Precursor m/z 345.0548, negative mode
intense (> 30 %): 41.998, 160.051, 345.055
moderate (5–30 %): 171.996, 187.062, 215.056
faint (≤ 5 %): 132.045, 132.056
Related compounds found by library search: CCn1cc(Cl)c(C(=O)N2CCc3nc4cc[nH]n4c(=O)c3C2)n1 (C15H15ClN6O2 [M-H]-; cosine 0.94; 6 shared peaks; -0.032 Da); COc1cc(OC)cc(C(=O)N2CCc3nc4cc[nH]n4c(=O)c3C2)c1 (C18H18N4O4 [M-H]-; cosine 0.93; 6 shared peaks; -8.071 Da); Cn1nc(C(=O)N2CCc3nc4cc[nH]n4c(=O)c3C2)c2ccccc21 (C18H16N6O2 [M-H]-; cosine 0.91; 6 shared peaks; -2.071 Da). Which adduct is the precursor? [M-H]-. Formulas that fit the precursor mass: C12H17ClF2O7 (-2.9 ppm), C16H12ClFN4O2 (-3.5 ppm), C12H8ClFN10 (+4.3 ppm); 62 CHNOPSFCl formulas within 5 ppm. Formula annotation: C16H12ClFN4O2. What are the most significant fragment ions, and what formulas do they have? 215.056 C10H7N4O2-; 187.062 C9H7N4O-; 160.051 C8H6N3O-; 132.045 C8H6NO-; 41.998 CNO-. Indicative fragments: 41.998 = cyanate. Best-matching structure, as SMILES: O=C(c1cc(F)ccc1Cl)N1CCc2nc3cc[nH]n3c(=O)c2C1. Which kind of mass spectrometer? Orbitrap ID-X. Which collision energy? NCE 20/45/60 merged.
